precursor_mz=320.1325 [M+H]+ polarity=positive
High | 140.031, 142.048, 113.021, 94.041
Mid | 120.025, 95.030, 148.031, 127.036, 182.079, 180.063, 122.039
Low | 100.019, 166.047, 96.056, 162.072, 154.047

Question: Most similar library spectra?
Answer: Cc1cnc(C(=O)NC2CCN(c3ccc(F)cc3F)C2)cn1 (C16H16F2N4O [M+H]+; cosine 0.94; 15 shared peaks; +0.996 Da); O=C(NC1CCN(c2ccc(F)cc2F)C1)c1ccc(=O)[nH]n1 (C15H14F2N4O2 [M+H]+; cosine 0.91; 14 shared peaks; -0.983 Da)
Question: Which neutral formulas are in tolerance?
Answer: C15H15F2N5O (+2.4 ppm), C9H17F4N5O3 (-4.8 ppm), C10H22FNO9 (-8.3 ppm), C12H25ClF2NO2P (-8.5 ppm); 40 CHNOPSFCl formulas within 10 ppm
Question: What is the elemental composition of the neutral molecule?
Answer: C15H15F2N5O
Question: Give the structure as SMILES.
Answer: Nc1nccnc1C(=O)NC1CCN(c2ccc(F)cc2F)C1
Question: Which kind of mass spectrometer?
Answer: Bruker timsTOF Pro 2
Question: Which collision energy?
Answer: 60 eV
Question: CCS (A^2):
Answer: 169.2
